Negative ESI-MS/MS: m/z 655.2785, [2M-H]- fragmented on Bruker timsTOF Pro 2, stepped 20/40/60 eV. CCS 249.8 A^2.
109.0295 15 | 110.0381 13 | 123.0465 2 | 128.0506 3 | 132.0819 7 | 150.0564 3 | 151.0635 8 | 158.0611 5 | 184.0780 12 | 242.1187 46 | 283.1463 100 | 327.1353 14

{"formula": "C18H20N2O4", "fragments": "327.1353 C18H19N2O4-, 283.1463 C17H19N2O2-, 242.1187 C15H16NO2-, 184.0780 C12H10NO-, 132.0819 C9H10N-", "smiles": "Cc1noc(C)c1C(C)C(=O)N1CCC(C(=O)O)c2ccccc21"}
